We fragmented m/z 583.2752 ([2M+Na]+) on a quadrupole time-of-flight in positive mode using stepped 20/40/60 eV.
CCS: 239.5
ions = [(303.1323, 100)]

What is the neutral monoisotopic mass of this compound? 280.1423. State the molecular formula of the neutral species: C14H20N2O4. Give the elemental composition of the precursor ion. C28H40N4NaO8+. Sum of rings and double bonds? 6.
